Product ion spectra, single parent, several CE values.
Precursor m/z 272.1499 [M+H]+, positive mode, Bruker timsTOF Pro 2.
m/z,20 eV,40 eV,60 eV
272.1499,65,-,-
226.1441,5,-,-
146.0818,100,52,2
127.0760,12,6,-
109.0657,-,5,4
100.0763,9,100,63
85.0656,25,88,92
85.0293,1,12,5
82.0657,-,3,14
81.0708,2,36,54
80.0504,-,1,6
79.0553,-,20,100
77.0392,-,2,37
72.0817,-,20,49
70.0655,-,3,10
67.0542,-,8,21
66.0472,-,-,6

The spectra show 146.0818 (C6H12NO3+) as the strongest signal at low energy, with 79.0553 (C6H7+) taking its place at high energy.
1. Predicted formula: C13H21NO5
2. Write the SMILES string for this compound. CC1CN(C(=O)CC2CCCCO2)CC(C(=O)O)O1
